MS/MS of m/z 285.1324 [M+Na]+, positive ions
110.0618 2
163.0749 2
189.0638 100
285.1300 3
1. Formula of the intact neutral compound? C13H18N4O2
2. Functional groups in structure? amide, pyrazole
3. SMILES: Cc1cc(C)n(C(C)CC(=O)Nc2cc(C)on2)n1
4. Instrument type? Bruker timsTOF Pro 2
5. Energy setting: stepped 20/40 eV
6. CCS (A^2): 170.4
